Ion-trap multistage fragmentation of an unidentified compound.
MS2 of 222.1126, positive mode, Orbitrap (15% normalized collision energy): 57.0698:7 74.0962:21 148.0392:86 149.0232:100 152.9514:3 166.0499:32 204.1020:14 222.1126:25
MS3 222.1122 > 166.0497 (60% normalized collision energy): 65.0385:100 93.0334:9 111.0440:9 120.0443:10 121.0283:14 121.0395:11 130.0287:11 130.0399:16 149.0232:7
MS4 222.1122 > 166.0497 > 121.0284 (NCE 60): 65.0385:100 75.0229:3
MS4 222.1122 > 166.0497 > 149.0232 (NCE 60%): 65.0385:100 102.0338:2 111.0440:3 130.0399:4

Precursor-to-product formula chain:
C12H16NO3+ -(C4H8)-> C8H8NO3+ -(CH3NO)-> C7H5O2+
C12H16NO3+ -(C4H8)-> C8H8NO3+ -(H3N)-> C8H5O3+
Adduct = [M+H]+
Formula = C12H15NO3
Smiles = OC(=O)c1ccccc1C(=O)NC(C)(C)C
